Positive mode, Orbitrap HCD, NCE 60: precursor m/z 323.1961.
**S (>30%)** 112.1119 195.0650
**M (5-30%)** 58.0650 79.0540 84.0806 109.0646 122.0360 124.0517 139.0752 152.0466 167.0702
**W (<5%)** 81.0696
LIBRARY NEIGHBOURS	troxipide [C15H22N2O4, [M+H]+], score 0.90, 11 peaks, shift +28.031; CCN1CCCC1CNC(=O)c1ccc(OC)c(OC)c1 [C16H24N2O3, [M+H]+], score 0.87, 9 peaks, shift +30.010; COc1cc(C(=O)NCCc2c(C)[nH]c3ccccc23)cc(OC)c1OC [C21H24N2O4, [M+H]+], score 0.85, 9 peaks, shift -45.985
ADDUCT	[M+H]+
FORMULA	C17H26N2O4
GROUPS	amide; methoxy; tertiary amine; benzene ring; pyrrolidine
SMILES	CCN1CCCC1CNC(=O)c1cc(OC)c(OC)c(OC)c1
